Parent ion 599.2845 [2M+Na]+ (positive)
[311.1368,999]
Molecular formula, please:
C16H20N2O3
Which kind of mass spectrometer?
Bruker timsTOF Pro 2
Energy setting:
20 eV
Collision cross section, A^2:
242.4
